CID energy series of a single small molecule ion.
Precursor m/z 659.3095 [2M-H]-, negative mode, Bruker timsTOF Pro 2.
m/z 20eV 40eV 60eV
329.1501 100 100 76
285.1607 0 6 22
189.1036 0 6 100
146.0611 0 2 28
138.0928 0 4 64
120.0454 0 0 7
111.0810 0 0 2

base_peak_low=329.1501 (C18H21N2O4-); base_peak_high=189.1036 (C11H13N2O-)
Proposed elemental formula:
C18H22N2O4
SMILES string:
O=C(O)c1cccc(C(=O)N2CCN(C(=O)C3CCCC3)CC2)c1
